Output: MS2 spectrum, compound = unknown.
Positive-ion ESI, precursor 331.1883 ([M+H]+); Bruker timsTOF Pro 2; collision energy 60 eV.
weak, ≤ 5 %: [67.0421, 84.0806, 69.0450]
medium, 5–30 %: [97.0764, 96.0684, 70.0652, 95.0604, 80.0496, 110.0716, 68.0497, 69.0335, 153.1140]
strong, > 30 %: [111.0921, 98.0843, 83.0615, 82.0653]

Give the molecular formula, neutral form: C16H22N6O2
Functional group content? tertiary amine, piperazine
Write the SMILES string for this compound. C1CC1c1nc(CN2CCN(Cc3noc(C4CC4)n3)CC2)no1
Identify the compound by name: 1,4-bis[(5-cyclopropyl-1,2,4-oxadiazol-3-yl)methyl]piperazine
